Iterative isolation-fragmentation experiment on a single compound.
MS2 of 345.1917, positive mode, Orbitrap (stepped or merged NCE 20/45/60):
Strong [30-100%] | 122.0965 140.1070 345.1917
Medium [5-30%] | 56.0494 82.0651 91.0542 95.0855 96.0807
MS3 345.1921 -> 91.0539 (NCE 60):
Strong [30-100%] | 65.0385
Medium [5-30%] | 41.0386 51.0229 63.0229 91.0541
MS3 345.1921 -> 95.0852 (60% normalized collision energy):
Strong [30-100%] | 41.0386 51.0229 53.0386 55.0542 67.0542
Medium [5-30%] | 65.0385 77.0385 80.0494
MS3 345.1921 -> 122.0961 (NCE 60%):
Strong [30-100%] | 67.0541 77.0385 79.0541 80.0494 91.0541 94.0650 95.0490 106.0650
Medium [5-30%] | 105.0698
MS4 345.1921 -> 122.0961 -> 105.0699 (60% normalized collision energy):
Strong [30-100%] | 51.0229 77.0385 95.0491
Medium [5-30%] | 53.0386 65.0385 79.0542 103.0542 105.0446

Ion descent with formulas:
C18H25N4O3+ -(C11H18N4O3)-> C7H7+
C18H25N4O3+ -(C11H14N4O3)-> C7H11+
C18H25N4O3+ -(C10H13N3O3)-> C8H12N+ -(H3N)-> C8H9+
Q: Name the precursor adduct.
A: [M+H]+
Q: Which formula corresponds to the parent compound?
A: C18H24N4O3
Q: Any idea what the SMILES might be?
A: CC1(c2cccc(NC(=O)CCC3CCNCC3)c2)NC(=O)NC1=O
